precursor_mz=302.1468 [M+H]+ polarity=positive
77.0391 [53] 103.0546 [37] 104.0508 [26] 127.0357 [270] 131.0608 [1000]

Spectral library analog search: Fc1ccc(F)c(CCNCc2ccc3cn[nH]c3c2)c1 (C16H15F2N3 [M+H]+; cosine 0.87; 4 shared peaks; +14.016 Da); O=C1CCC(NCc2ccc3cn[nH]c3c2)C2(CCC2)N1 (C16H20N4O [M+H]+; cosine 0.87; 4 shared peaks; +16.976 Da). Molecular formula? C17H17F2N3. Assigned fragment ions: 131.0608 C8H7N2+; 127.0357 C7H5F2+; 77.0391 C6H5+. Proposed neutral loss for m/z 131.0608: C9H11F2N. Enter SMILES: c1c(F)ccc(F)c1C(CC)NCc1ccc2cn[nH]c2c1. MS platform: Bruker timsTOF Pro 2. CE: 40 eV. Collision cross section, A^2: 172.5.
